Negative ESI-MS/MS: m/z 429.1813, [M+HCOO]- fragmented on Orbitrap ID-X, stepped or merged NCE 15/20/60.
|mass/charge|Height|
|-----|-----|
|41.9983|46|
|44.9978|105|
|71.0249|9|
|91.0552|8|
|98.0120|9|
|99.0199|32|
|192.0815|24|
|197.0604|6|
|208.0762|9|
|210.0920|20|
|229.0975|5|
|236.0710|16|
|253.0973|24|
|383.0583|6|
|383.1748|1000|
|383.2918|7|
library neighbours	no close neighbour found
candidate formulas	C25H24N2O2 (-1.8 ppm), C14H29FN4O5S (-3.1 ppm), C10H25F5N8S (-3.1 ppm), C16H33ClN2O4S (-4.8 ppm); 43 CHNOPSFCl formulas within 5 ppm
formula	C25H24N2O2
fragments	383.1748 C25H23N2O2-, 99.0199 C3H3N2O2-, 41.9983 CNO-
smiles	O=C(CNC(=O)c1ccc(-c2ccccc2)cc1)NC1CCCc2ccccc21
